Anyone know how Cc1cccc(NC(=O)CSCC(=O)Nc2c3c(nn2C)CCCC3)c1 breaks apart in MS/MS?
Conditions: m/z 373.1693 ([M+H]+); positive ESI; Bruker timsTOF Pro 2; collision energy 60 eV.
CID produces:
BIG PEAKS (> 30 %): [120.0812 [C8H10N+] 150.1033 [C8H12N3+] 152.1192 [C8H14N3+] 169.0803 178.0982 [C9H12N3O+]]
MID-SIZE PEAKS (5–30 %): [91.0544 [C7H7+] 110.0718 [C5H8N3+] 121.0793 135.0922 [C8H11N2+] 136.0512 [C6H6N3O+] 164.1190 [C9H14N3+] 196.0910 [C9H14N3S+]]
